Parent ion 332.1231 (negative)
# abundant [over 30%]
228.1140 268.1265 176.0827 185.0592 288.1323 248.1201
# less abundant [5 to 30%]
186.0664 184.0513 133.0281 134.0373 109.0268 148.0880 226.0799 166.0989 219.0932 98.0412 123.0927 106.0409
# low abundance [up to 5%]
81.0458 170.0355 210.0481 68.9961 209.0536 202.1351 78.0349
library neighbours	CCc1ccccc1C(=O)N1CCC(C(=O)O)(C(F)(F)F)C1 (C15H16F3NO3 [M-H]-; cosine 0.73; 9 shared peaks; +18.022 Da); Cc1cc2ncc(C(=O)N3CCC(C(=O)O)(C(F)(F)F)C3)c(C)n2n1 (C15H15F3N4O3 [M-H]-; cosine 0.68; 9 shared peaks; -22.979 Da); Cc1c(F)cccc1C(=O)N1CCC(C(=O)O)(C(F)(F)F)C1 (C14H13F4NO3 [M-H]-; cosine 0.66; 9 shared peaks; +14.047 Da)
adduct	[M-H]-
formula	C14H18F3N3O3
fragments	288.1323 C13H17F3N3O-; 268.1265 C13H16F2N3O-; 248.1201 C13H15FN3O-; 228.1140 C13H14N3O-; 176.0827 C9H10N3O-; 148.0880 C8H10N3-; 133.0281 C6H4F3-; 109.0268 C4H4F3-
neutral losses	CO2 (carbon dioxide) to 288.1323
smiles	Cc1c(C(=O)N2CCC(C(=O)O)(C(F)(F)F)C2)cnn1C(C)C
instrument	Bruker timsTOF Pro 2
collision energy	stepped 20/40/60 eV
ccs	174.8
